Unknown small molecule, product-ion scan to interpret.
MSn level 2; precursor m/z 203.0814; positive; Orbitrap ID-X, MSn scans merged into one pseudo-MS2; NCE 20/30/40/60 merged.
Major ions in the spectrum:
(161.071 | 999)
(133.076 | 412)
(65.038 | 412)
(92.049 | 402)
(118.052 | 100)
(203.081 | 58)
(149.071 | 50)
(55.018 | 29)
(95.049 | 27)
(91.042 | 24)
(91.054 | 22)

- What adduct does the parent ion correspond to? [M+H-H2O]+
- What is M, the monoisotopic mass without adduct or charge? 220.0848
- Formula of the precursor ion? C11H11N2O2+
- Assign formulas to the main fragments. 161.071 C9H9N2O+; 149.071 C8H9N2O+; 133.076 C8H9N2+; 118.052 C7H6N2+
- Assign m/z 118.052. C7H6N2+
- Which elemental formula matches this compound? C11H12N2O3
- Detected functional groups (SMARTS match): carboxylic acid; benzene ring; imidazole
- SMILES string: Cn1c(=O)n(CCC(=O)O)c2ccccc21
